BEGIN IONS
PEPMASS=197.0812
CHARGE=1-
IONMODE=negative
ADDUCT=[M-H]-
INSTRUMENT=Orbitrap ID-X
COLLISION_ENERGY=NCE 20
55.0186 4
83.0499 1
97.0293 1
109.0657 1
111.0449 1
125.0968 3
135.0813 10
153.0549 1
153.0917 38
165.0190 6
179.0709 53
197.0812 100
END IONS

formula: C10H14O4
groups: carboxylic acid; lactone
smiles: CC1=C(CCCCC(=O)O)COC1=O
